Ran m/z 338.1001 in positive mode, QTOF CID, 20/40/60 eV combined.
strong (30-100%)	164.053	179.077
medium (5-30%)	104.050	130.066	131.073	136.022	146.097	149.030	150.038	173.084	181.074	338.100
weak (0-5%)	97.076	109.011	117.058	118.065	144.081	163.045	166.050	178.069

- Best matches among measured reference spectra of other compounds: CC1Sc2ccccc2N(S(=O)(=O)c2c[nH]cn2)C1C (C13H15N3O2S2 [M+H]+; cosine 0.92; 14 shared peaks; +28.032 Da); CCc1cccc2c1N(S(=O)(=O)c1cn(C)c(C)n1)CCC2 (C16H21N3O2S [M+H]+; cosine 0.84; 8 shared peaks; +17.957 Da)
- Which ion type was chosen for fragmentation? [M+H]+
- Write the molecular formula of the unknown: C15H19N3O2S2
- Precursor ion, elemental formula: C15H20N3O2S2+
- From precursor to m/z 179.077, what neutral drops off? C5H7N2O2S
- SMILES: Cc1nc(S(=O)(=O)N2c3ccccc3SC(C)C2C)cn1C
- Identify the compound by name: 4-[(1,2-dimethyl-1H-imidazol-4-yl)sulfonyl]-2,3-dimethyl-3,4-dihydro-2H-1,4-benzothiazine
